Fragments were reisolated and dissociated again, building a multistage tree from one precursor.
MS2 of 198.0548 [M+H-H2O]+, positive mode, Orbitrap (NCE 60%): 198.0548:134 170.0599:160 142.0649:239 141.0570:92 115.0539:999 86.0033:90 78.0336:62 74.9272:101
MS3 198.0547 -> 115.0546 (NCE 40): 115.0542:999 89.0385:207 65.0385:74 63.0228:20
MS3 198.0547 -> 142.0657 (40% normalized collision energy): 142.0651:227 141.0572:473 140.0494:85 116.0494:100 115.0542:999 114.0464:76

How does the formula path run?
C12H8NO2+ -(C2O2)-> C10H8N+
Formula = C12H9NO3
Smiles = O=C(O)c1ncccc1Oc1ccccc1
